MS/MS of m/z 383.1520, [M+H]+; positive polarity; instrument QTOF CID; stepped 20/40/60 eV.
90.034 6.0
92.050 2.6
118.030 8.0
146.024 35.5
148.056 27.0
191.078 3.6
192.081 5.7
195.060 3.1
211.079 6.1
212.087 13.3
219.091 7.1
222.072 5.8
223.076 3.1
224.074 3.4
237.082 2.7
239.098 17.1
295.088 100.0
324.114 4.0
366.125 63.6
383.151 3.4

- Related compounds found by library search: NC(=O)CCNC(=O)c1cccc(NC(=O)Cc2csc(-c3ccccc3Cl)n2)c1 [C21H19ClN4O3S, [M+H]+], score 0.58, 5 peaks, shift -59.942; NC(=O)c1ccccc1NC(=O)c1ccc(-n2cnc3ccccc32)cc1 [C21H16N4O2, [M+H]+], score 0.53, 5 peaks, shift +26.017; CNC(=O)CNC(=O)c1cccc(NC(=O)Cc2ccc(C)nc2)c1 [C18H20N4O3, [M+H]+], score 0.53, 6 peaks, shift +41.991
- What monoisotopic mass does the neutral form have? 382.1441
- Candidate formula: C20H19FN4O3
- Peak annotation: 366.125 C20H17FN3O3+; 295.088 C17H12FN2O2+; 148.056 C9H7FN+
- Best-matching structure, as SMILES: NC(=O)CCNC(=O)c1cccc(NC(=O)Cc2c[nH]c3ccc(F)cc23)c1
- What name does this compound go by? 3-({3-[2-(5-fluoro-1H-indol-3-yl)acetamido]phenyl}formamido)propanamide
